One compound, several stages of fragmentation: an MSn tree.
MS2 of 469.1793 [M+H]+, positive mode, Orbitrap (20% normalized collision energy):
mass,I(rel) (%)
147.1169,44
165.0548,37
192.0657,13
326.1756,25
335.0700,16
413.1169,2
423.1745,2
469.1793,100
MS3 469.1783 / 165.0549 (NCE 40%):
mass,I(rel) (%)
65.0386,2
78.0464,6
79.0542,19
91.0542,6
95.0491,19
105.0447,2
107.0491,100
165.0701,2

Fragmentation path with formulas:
C25H29N2O5S+, minus C16H20N2O2S gives C9H9O3+
1. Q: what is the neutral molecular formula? C25H28N2O5S
2. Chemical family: Benzene and substituted derivatives / Phenoxyacetic acid derivatives
3. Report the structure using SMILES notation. CC(C)(C)c1ccc(CN(Cc2cccc(OCC(=O)O)c2)S(=O)(=O)c2cccnc2)cc1
4. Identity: Evatanepag
